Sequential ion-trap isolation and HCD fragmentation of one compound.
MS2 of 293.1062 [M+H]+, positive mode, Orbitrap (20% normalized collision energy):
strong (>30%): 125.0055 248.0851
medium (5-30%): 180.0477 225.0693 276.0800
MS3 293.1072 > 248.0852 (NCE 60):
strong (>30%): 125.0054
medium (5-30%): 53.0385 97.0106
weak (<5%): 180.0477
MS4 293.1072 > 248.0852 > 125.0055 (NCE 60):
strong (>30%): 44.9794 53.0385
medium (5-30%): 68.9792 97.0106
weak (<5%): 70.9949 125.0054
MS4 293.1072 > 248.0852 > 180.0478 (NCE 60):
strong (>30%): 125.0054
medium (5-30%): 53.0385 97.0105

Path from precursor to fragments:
C13H17N4O2S+ -(CH3NO)-> C12H14N3OS+ -(C6H9N3)-> C6H5OS+
C13H17N4O2S+ -(CH3NO)-> C12H14N3OS+ -(C3H4N2)-> C9H10NOS+
{"formula": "C13H16N4O2S", "smiles": "Cc1csc(C(=O)NC(C)(Cn2cccn2)C(N)=O)c1"}
